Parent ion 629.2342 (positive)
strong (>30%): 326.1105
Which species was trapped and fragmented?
[2M+Na]+
Neutral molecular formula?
C15H17N3O4
Instrument:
Bruker timsTOF Pro 2
Energy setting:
40 eV
Collision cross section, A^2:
273.1
